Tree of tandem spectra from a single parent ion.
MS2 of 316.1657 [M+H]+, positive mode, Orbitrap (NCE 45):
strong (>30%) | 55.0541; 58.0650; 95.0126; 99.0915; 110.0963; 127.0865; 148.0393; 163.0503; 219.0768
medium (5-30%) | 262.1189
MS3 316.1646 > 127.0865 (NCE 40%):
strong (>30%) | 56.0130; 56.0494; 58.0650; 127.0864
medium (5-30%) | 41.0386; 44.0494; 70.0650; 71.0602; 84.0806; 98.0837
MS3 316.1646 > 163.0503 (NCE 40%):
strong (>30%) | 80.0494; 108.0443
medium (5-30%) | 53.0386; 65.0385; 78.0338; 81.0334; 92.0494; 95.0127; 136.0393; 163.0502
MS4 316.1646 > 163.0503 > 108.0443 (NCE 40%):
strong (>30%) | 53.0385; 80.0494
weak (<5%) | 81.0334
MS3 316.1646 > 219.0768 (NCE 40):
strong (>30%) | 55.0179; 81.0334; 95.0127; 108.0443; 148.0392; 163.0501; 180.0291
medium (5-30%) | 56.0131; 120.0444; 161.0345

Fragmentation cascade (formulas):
C17H22N3O3+ -(C11H11NO2)-> C6H11N2O+
C17H22N3O3+ -(C9H15NO)-> C8H7N2O2+ -(C2HNO)-> C6H6NO+
C17H22N3O3+ -(C6H11N)-> C11H11N2O3+
formula	C17H21N3O3
smiles	O=C(c1cc(-c2ccco2)on1)N1CCCN(C2CCC2)CC1
